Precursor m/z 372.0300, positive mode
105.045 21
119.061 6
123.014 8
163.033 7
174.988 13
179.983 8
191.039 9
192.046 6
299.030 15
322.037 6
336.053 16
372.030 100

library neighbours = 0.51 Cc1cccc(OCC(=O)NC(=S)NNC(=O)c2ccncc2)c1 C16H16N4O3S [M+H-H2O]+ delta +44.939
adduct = [M+H]+
formula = C14H9ClF3N5S
smiles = Cn1c(Sc2ncc(C(F)(F)F)cc2Cl)nnc1-c1ccncc1
instrument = Bruker timsTOF Pro 2
collision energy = stepped 20/40/60 eV
ccs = 187.9
